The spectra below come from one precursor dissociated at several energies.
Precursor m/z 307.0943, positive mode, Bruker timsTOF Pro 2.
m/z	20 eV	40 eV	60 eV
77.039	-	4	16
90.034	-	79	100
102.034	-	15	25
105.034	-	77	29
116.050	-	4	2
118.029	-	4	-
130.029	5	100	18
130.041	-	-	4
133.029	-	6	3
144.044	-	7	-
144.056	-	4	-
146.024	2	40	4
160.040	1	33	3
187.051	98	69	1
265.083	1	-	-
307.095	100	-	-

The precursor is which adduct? [M+H]+
State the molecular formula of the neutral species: C15H10N6O2
Structure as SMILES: Cc1nnc(-c2ccccc2-c2nc(-c3cnccn3)no2)o1
